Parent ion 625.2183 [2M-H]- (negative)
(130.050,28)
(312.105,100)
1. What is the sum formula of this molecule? C15H17F2NO4
2. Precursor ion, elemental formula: C30H33F4N2O8-
3. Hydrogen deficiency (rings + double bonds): 7
4. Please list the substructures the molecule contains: carboxylic acid, amide, benzene ring, morpholine, aryl fluoride
5. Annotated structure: O=C(O)C1CN(C(=O)CCCc2ccc(F)c(F)c2)CCO1
6. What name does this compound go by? 4-[4-(3,4-difluorophenyl)butanoyl]morpholine-2-carboxylic acid
7. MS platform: Bruker timsTOF Pro 2
8. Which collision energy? 20/40/60 eV combined
9. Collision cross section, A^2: 236.7
